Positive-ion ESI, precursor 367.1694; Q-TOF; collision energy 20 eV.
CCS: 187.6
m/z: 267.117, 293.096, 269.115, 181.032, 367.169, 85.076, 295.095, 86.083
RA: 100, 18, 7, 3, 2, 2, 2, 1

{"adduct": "[M+H]+", "formula": "C18H26N2O4S", "smiles": "CC(C)COC(=O)N1CCN(S(=O)(=O)c2ccc3c(c2)CCC3)CC1", "name": "2-methylpropyl 4-(2,3-dihydro-1H-indene-5-sulfonyl)piperazine-1-carboxylate"}
